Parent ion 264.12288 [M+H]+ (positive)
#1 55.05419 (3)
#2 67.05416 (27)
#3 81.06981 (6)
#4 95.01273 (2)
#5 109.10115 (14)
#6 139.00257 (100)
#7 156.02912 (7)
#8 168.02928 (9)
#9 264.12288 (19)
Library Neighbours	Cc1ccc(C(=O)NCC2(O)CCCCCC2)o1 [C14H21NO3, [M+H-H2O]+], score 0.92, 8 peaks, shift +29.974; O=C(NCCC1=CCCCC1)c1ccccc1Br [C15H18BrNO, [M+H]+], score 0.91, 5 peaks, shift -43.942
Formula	C14H17NO4
Smiles	O=C(O)c1ccc(C(=O)N2CC3CCCCC3C2)o1
Instrument	Orbitrap ID-X
Collision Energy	45% (normalized)
